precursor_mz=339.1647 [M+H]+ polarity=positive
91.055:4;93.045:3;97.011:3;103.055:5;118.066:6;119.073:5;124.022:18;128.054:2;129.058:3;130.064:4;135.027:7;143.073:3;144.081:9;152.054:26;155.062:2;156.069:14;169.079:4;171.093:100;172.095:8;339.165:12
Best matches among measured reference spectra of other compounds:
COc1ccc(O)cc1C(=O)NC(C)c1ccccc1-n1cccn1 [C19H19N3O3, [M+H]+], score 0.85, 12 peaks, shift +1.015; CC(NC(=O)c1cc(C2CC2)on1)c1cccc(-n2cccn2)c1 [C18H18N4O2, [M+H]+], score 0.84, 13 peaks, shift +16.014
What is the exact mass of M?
338.1565
Composition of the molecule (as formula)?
C19H22N4S
For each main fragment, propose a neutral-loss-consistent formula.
171.093 C11H11N2+; 156.069 C10H8N2+; 152.054 C8H10NS+; 135.027 C8H7S+; 124.022 C6H6NS+; 119.073 C8H9N+; 118.066 C8H8N+; 103.055 C8H7+
Inferred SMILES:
CC(NCc1cnc(C2CCC2)s1)c1ccccc1-n1cccn1
Instrument:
Bruker timsTOF Pro 2
Which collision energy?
20/40/60 eV combined
Collision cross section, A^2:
184.1
